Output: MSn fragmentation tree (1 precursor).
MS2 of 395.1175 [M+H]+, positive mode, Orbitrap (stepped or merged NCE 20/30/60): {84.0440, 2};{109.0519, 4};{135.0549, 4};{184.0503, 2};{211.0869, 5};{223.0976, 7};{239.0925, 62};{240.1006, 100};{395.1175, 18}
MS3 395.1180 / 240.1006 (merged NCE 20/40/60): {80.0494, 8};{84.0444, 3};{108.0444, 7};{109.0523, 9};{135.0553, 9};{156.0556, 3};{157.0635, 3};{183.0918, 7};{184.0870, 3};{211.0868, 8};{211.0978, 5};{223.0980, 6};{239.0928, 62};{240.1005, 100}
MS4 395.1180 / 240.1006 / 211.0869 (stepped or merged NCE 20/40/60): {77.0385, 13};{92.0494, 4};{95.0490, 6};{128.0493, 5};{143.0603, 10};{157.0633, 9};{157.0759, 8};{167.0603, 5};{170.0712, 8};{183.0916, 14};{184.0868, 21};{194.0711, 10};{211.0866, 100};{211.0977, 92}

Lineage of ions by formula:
C20H19N4O3S+, minus C7H7O2S gives C13H12N4O+, minus HN2 gives C13H11N2O+
FORMULA: C20H18N4O3S
SMILES: Cc1ccc(S(=O)(=O)c2c(Nc3ccccc3)[nH]n3c(=O)cc(C)nc23)cc1
